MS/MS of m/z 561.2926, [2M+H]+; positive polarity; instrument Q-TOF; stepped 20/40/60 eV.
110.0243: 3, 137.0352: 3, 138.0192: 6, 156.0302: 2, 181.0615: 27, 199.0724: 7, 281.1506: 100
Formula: C14H20N2O4
Fragments: 281.1506 C14H21N2O4+, 199.0724 C8H11N2O4+, 181.0615 C8H9N2O3+, 138.0192 C6H4NO3+, 110.0243 C5H4NO2+
Groups: amide; pyridine; morpholine
Smiles: CC(C)CC1COCCN1C(=O)c1cc(O)cc(O)n1
Name: 6-[3-(2-methylpropyl)morpholine-4-carbonyl]pyridine-2,4-diol
